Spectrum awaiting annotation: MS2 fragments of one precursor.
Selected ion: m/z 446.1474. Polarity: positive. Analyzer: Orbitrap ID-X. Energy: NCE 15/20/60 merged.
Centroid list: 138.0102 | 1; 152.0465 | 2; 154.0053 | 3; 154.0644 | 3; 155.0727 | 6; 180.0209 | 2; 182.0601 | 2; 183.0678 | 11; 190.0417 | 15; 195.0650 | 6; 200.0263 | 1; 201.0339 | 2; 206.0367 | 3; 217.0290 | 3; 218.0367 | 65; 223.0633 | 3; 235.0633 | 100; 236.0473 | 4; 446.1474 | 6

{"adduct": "[M+H]+", "formula": "C22H24ClN3O5", "groups": "amide, lactam, methoxy, aniline nitrogen, benzene ring, piperidine, aryl chloride", "smiles": "C12(CCN(C(=O)c3cc(OC)c(OC)c(OC)c3)CC1)NC(=O)c1ccc(Cl)cc1N2", "name": "7'-CHLORO-1-(3,4,5-TRIMETHOXYBENZOYL)-3',4'-DIHYDRO-1'H-SPIRO[PIPERIDINE-4,2'-QUINAZOLIN]-4'-ONE"}
